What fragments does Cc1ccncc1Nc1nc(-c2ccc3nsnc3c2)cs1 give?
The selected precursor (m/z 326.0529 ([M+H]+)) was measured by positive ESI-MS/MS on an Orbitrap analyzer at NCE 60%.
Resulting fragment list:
[133.0633, 100]
[132.0680, 97]
[191.9809, 83]
[134.0711, 76]
[192.9888, 72]
[292.0654, 62]
[149.0166, 45]
[131.0602, 42]
[93.0571, 41]
[326.0528, 34]
[107.0602, 28]
[150.0244, 20]
